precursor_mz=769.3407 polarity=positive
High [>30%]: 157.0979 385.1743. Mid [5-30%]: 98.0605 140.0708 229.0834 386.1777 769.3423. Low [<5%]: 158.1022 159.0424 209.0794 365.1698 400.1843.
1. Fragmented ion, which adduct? [2M+H]+
2. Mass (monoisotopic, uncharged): 384.1661
3. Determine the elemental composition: C19H23F3N2O3
4. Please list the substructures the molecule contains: amide; lactam; benzene ring; trifluoromethyl
5. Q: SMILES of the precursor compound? O=C1CCCC(CC(=O)NC2(c3cccc(C(F)(F)F)c3)CCOCC2)N1
6. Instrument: Bruker timsTOF Pro 2
7. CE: 20/40/60 eV combined
8. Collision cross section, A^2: 252.1
